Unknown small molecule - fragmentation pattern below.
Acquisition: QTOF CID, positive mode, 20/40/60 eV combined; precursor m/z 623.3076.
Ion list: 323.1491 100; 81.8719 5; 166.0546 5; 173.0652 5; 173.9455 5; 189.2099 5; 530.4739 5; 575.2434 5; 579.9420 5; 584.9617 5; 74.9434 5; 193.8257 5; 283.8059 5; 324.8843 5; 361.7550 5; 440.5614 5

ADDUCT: [2M+Na]+
FORMULA: C16H20N4O2
NAME: 4-(2-ethyl-2H-1,2,3-triazole-4-carbonyl)-2-(2-methylphenyl)morpholine
SMILES: CCn1ncc(C(=O)N2CCOC(c3ccccc3C)C2)n1
